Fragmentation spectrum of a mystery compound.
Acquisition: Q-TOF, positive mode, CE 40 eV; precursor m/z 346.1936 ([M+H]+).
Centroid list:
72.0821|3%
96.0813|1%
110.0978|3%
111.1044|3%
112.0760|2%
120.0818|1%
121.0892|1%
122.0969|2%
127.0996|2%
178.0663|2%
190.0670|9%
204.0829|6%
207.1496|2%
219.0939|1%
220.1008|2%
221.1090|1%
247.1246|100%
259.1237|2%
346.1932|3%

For [M+H]+ the neutral molecule weighs 346.1936 - 1.0073 = 345.1863.
Taking C19H24FN3O2 from the 39 candidates at 10 ppm (+3.1 ppm error, RDBE 9).
Top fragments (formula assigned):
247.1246 C14H16FN2O+, loss of C5H9NO
204.0829 C12H11FNO+, loss of C7H14N2O
190.0670 C11H9FNO+, loss of C8H16N2O
111.1044 C7H13N+, loss of C12H12FN2O2
72.0821 C4H10N+, loss of C15H15FN2O2
Record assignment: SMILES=O=C1C(N2CCC(c3noc4cc(F)ccc34)CC2)CCN1C(C)C; formula=C19H24FN3O2
